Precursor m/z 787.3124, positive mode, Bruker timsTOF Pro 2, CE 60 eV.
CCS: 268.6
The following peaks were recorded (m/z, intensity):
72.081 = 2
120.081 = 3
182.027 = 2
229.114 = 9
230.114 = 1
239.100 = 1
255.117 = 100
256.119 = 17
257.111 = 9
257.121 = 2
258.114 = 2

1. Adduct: [2M+H]+
2. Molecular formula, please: C19H24FN3O3S
3. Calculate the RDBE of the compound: 9
4. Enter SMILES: CCN(CC)S(=O)(=O)c1cc(NCC(=O)Nc2ccccc2F)ccc1C
